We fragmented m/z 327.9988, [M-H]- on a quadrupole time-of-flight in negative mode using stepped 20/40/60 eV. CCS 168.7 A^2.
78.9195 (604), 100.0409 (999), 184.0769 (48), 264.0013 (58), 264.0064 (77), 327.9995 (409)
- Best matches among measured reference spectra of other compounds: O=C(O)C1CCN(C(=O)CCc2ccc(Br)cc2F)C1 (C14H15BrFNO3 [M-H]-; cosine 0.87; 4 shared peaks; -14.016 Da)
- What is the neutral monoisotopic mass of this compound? 329.0063
- Formula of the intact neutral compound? C13H13BrFNO3
- Anyone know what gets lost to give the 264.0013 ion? CHFO2
- Identify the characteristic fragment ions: 78.9195 = bromide
- Compound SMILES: O=C(CCc1ccc(Br)cc1F)NC1(C(=O)O)CC1
- Proposed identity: 1-[3-(4-bromo-2-fluorophenyl)propanamido]cyclopropane-1-carboxylic acid
